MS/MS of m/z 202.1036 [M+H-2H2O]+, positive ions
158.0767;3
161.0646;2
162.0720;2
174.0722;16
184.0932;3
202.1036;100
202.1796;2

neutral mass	237.1172
formula	C11H16BNO4
rdbe	5
smiles	NCC1OB(O)c2c(OCCCO)cccc21
name	Epetraborole
instrument	Orbitrap ID-X
collision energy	NCE 20%
